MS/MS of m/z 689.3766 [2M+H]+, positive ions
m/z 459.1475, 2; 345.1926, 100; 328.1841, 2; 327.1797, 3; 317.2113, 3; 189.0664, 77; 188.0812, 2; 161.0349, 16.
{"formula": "C18H24N4O3", "smiles": "CCOc1nc2cc(C(=O)NC3C(=O)NCC3(CC)CC)ccc2[nH]1", "name": "N-(4,4-diethyl-2-oxopyrrolidin-3-yl)-2-ethoxy-1H-1,3-benzodiazole-5-carboxamide", "instrument": "Bruker timsTOF Pro 2", "collision_energy": "20/40/60 eV combined", "ccs": "260.1"}
